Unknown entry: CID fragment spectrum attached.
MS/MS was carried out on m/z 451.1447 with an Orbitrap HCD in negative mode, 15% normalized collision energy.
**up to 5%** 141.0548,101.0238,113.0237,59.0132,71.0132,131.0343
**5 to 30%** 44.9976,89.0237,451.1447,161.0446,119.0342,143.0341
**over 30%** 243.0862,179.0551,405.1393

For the [M+HCOO]- case the neutral comes to 451.1447 - 44.9982 = 406.1465 Da.
5 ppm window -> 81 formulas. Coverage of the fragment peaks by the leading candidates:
C16H21F3N4O5 +0.2 ppm, 85%
C14H18N10O5 +0.8 ppm, 85%
C18H27FO7S +0.8 ppm, 85%
C17H26O11 -2.5 ppm, 85%
Rather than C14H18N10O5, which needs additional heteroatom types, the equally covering C17H26O11 is selected (-2.5 ppm, RDBE 5).
What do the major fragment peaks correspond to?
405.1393 C17H25O11-, loss of formic acid from the adduct (CH2O2)
243.0862 C11H15O6-, loss of C7H12O7
179.0551 C6H11O6-, loss of C12H16O7
161.0446 C6H9O5-, loss of C12H18O8
119.0342 C4H7O4-, loss of C14H20O9
89.0237 C3H5O3-, loss of C15H22O10
44.9976 CHO2-, loss of C17H26O11
Fragment-to-structure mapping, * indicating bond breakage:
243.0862 *OC1OC=C(C(=O)OC)C2CC(O)OC(C)C12
179.0551 *OC1OC(CO)C(O)C(O)C1O
161.0446 *C1OC(CO)C(O)C(O)C1O
119.0342 *OC(CO)C(O)C(*)O
Name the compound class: Carbohydrates and carbohydrate conjugates
Which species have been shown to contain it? Lonicera tatarica, Lonicera japonica, Cornus officinalis, Lonicera periclymenum and others
Assigned: Morroniside / C17H26O11 / C1=C(C(=O)OC)C2CC(O)OC(C)C2C(OC2OC(CO)C(O)C(O)C2O)O1
